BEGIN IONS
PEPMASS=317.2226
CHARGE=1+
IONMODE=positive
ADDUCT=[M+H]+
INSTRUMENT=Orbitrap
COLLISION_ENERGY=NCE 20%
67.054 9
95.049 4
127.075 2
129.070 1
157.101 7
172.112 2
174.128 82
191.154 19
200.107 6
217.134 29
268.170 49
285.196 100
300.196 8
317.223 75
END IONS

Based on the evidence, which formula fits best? C19H28N2O2
Which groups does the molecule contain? amide, methoxy, primary amine, benzene ring, piperidine
Which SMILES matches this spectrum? COC1CCCC1C(=O)N1CCC(CN)(c2ccccc2)CC1
